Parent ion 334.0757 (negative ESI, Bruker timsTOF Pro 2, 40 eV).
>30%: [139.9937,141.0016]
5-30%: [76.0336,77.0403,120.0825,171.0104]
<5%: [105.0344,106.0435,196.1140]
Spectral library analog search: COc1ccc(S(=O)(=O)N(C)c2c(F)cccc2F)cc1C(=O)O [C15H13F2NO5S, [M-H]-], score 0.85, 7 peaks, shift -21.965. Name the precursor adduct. [M-H]-. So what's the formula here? C16H17NO5S. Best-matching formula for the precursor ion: C16H16NO5S-. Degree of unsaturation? 9. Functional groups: carboxylic acid, methoxy, aniline nitrogen, sulfonamide, benzene ring. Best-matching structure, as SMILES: COc1ccc(S(=O)(=O)N(C)c2cccc(C)c2)cc1C(=O)O.
